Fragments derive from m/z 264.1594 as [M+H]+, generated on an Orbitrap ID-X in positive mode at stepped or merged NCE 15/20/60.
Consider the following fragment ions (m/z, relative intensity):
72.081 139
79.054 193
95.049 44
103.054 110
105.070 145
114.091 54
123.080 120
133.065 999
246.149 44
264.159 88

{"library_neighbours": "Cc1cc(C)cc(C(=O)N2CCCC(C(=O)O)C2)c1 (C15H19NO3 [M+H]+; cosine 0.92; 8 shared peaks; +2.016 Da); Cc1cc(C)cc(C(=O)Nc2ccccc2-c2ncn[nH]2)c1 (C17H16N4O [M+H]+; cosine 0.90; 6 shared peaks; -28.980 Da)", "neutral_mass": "263.1521", "formula": "C15H21NO3", "smiles": "CCc1ccc(C(=O)N(CCC(=O)O)C(C)C)cc1"}
